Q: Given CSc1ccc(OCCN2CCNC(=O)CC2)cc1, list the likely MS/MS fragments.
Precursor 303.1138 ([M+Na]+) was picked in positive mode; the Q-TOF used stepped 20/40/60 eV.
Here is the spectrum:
+++ > 30 %: 72.0804, 113.1069, 303.1144. ++ 5–30 %: 128.0496, 235.0564, 192.0136, 99.0929, 192.0066, 84.0803, 112.0997, 128.0527, 235.0501, 128.0564, 176.0180, 71.0704, 97.0763, 111.0929, 84.0661. + ≤ 5 %: 170.0944, 176.0232.
Collision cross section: 164.0
